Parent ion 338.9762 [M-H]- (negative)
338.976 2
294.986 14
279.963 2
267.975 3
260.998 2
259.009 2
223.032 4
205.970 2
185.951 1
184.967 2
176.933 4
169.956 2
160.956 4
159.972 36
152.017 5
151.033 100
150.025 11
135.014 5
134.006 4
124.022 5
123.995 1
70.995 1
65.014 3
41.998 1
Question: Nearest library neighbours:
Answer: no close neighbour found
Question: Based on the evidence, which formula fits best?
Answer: C14H10Cl2N2O2S
Question: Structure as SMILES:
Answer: Cc1sc2[nH]c(=O)n(-c3ccc(Cl)c(Cl)c3)c(=O)c2c1C
Question: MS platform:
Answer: Orbitrap ID-X
Question: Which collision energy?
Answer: NCE 60
